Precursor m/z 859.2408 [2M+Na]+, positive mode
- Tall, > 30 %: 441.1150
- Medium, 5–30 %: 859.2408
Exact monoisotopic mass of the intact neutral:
418.1253
Give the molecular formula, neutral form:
C20H17F3N4O3
Instrument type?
Bruker timsTOF Pro 2
CE:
20 eV
Collision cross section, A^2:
285.0
